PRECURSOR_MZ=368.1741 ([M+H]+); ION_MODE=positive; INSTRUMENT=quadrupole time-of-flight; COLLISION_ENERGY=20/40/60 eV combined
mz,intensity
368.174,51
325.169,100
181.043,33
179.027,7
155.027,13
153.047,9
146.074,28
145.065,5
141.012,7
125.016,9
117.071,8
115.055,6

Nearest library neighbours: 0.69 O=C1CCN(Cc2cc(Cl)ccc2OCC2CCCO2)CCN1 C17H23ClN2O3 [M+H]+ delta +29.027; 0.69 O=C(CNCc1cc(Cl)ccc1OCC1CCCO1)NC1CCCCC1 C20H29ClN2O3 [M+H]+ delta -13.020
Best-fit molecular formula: C18H26ClN3O3
State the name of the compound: 4-({5-chloro-2-[(oxolan-2-yl)methoxy]phenyl}methyl)-1,4-diazepane-1-carboxamide
In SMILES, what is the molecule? NC(=O)N1CCCN(Cc2cc(Cl)ccc2OCC2CCCO2)CC1
